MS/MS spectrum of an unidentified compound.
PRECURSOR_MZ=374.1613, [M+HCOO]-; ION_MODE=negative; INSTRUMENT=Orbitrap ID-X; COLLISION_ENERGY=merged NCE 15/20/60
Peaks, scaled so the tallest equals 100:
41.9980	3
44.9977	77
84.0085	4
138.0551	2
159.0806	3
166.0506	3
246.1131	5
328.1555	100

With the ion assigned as [M+HCOO]-, the free molecule has mass 374.1613 - 44.9982 = 329.1631.
My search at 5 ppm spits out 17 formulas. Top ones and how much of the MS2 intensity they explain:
C12H23N7O2S -0.9 ppm, 100%
C19H23NO4 +1.2 ppm, 100%
C17H25F2NOS +1.8 ppm, 100%
Coverage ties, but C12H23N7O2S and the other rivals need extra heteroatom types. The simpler C19H23NO4 is right (+1.2 ppm; RDBE 9).
Peak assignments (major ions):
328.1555 C19H22NO4-, loss of formic acid from the adduct (CH2O2)
246.1131 C14H16NO3-, loss of C6H8O3
166.0506 C8H8NO3-, loss of C12H16O3
84.0085 C3H2NO2-, loss of C17H22O4
41.9980 CNO-, loss of C19H24O5; cyanate
Fragment-to-structure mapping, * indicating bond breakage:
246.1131 *C(O)CNC(=O)C1(c2ccccc2)CCOCC1
166.0506 *C(=O)NCC(O)c1ccc(C)o1
84.0085 *C(=O)NCC(*)O
We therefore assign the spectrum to Cc1ccc(C(O)CNC(=O)C2(c3ccccc3)CCOCC2)o1, a compound of formula C19H23NO4.
